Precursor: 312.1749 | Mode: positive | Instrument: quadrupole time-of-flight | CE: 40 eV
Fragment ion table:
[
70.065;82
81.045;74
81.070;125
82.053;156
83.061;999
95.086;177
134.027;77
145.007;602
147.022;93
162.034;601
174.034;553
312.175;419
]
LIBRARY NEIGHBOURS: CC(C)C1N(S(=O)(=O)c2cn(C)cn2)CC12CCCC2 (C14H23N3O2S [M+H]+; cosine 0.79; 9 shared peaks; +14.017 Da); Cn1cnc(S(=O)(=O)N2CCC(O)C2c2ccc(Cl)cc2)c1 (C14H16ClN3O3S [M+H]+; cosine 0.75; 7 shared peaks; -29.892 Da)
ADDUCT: [M+H]+
FORMULA: C15H25N3O2S
PRECURSOR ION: C15H26N3O2S+
FRAGMENTS: 145.007 C4H5N2O2S+; 95.086 C7H11+; 83.061 C4H7N2+; 82.053 C4H6N2+; 81.070 C6H9+
DIAGNOSTIC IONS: 70.065 = pyrrolinium (proline/pyrrolidine immonium)
NAME: 5-{[2-(cyclohexylmethyl)pyrrolidin-1-yl]sulfonyl}-1-methyl-1H-pyrazole
SMILES: C1CCCCC1CC1CCCN1S(=O)(=O)c1ccnn1C
